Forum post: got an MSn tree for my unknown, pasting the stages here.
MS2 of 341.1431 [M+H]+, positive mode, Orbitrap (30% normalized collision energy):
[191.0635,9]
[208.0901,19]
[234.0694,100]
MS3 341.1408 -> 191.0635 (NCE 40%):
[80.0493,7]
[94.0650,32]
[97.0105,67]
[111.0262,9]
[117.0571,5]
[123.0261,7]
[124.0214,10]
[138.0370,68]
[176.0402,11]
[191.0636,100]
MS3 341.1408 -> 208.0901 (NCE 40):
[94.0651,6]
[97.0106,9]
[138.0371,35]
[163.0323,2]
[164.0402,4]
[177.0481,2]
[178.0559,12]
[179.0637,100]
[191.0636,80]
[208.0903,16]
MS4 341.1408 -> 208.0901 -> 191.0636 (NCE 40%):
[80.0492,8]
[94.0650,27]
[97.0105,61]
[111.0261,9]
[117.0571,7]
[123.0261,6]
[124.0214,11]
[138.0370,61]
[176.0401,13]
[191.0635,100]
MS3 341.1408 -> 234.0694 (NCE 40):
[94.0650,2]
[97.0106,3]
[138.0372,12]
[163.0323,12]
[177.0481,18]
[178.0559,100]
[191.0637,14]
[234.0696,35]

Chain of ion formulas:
C18H21N4OS+ -(C8H10N2O)-> C10H11N2S+
C18H21N4OS+ -(C8H7NO)-> C10H14N3S+ -(H3N)-> C10H11N2S+
C18H21N4OS+ -(C7H9N)-> C11H12N3OS+
Formula	C18H20N4OS
Smiles	Cc1ccccc1NC(=O)NCCc1nc(-c2cccs2)cn1C
